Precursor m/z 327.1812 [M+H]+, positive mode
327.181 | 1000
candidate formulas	C18H22N4O2 (-1.1 ppm), C10H24ClFN8O (-2.0 ppm), C13H22F4N4O (+2.9 ppm); 17 CHNOPSFCl formulas within 5 ppm
formula	C18H22N4O2
precursor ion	C18H23N4O2+
instrument	Orbitrap ID-X
collision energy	NCE 15%
